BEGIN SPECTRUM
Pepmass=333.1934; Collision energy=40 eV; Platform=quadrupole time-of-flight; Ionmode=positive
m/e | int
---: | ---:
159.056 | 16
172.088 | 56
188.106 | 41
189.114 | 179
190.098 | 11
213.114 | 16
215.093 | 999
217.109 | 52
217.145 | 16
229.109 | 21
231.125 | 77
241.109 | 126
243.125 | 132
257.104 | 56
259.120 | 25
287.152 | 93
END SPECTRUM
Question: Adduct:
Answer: [M+H]+
Question: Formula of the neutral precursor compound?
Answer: C17H24N4O3
Question: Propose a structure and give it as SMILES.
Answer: n1(C)c(C)nnc1-c1cccc(NC(=O)CC(OCC)OCC)c1
